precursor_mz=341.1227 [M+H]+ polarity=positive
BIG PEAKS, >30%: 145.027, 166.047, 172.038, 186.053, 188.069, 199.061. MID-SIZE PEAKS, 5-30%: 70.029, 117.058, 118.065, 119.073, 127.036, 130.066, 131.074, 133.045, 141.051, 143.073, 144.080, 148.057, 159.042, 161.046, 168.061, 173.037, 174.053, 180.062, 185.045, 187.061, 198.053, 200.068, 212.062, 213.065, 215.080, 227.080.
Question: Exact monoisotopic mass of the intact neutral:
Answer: 340.1147
Question: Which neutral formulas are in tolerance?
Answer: C12H25ClN4OS2 (-1.2 ppm), C15H15F3N4O2 (+2.1 ppm), C11H22FN4O3PS (+5.9 ppm), C9H20ClF3N4O4 (+8.5 ppm), C14H23Cl2FN2O2 (+9.9 ppm); 78 CHNOPSFCl formulas within 10 ppm
Question: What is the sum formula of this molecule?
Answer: C15H15F3N4O2
Question: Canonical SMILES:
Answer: Cc1nc(C(=O)N2CCN(c3cccc(C(F)(F)F)c3)CC2)no1
Question: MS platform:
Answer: Bruker timsTOF Pro 2
Question: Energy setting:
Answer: 60 eV
Question: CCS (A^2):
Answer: 178.6
